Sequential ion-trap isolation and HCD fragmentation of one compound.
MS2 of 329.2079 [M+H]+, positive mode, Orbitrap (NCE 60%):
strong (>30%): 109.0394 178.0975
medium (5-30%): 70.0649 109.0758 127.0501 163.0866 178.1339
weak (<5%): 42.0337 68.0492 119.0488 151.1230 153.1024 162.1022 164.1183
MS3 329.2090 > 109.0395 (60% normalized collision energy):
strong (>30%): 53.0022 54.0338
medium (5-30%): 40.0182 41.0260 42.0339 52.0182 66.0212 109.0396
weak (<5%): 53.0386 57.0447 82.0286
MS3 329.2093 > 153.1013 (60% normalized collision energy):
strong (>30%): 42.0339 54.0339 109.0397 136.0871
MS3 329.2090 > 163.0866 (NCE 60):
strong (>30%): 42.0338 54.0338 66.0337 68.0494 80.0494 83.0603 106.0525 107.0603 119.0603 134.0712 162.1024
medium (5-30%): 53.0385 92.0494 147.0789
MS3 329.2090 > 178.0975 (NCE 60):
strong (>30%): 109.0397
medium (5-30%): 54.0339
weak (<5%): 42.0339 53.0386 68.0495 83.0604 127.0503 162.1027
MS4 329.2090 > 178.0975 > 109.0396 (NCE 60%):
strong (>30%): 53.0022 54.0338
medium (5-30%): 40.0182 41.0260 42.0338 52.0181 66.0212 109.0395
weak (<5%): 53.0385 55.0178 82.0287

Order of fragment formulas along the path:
C17H25N6O+ -(C12H20N4)-> C5H5N2O+
C17H25N6O+ -(C8H14N4)-> C9H11N2O+
C17H25N6O+ -(C8H13N3)-> C9H12N3O+ -(C4H7N)-> C5H5N2O+
- Which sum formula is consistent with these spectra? C17H24N6O
- Predicted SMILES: Cc1cc(N2CCN(C(=O)c3ccnn3C)CC2)nc(C(C)C)n1
